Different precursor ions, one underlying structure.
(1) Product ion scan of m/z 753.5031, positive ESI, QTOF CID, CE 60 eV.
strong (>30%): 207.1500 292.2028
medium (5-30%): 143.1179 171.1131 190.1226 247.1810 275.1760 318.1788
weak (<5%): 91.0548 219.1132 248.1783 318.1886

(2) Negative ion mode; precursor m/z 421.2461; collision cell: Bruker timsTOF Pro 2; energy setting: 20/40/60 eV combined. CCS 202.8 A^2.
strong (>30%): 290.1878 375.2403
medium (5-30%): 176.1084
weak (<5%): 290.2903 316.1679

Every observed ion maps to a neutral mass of 376.2479 from 753.5031 as [2M+H]+, 376.2479 from 421.2461 as [M+HCOO]-.
{"formula": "C20H32N4O3", "fragments": "from the [2M+H]+ precursor, 292.2028 C16H26N3O2+, 207.1500 C12H19N2O+, 190.1226 C12H16NO+, 171.1131 C8H15N2O2+, 143.1179 C7H15N2O+", "smiles": "CCCNC(=O)NC(C)(C)C(=O)NCc1ccc(C(=O)N(C)C(C)C)cc1", "name": "N-methyl-4-({2-methyl-2-[(propylcarbamoyl)amino]propanamido}methyl)-N-(propan-2-yl)benzamide"}
